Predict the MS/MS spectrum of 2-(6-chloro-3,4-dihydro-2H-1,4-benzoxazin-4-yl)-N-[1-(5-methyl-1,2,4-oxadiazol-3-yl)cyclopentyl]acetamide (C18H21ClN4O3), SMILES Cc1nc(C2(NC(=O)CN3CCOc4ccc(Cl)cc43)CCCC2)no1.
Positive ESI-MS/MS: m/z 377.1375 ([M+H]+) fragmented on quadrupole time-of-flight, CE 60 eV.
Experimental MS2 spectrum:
         m/e    intensity          ion
======================================
     91.0545         0.04        C7H7+
     98.9998         0.11      C5H4Cl+
    110.9997         0.03      C6H4Cl+
    118.0656         0.02       C8H8N+
    119.0730         0.02       C8H9N+
    126.0110         0.03     C6H5ClN+
    126.9949         0.19     C6H4ClO+
    141.0106         0.08     C7H6ClO+
    146.0603         0.12      C9H8NO+
    154.0057         0.66    C7H5ClNO+
    167.0137         0.03
    182.0372         1.00    C9H9ClNO+
Ion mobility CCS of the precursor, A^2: 184.1
